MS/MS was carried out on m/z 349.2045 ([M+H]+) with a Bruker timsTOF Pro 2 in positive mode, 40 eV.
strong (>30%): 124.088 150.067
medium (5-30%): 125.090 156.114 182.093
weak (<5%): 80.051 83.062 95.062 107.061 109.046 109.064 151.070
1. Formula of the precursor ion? C18H26FN4O2+
2. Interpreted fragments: 182.093 C8H12N3O2+, 156.114 C7H14N3O+, 83.062 C4H7N2+
3. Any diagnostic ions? 109.046 = fluorobenzyl
4. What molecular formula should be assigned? C18H25FN4O2
5. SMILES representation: COCCc1cc(NC(=O)NCC(C)(C)c2ccccc2F)n(C)n1
